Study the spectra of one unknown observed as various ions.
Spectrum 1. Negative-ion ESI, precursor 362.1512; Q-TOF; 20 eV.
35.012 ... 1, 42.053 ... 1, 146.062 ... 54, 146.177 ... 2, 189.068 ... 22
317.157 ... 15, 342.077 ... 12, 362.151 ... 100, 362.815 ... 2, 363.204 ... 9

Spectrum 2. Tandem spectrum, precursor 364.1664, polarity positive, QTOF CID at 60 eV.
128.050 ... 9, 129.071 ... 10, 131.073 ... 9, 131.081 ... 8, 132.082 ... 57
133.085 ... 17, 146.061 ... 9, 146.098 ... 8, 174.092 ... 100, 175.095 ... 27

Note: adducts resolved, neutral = 363.1585 from 362.1512 as [M-H]-; 363.1591 from 364.1664 as [M+H]+.
- Identify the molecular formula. C21H21N3O3
- Dominant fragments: from the [M-H]- precursor, 317.157 C20H19N3O-, 189.068 C10H9N2O2-, 146.062 C9H8NO-
- Which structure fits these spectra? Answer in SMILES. C1(=O)CC(C(=O)NC(C)c2ccc3c(c2)CCC(=O)N3)c2ccccc2N1
- What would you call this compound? 2-oxo-N-[1-(2-oxo-1,2,3,4-tetrahydroquinolin-6-yl)ethyl]-1,2,3,4-tetrahydroquinoline-4-carboxamide
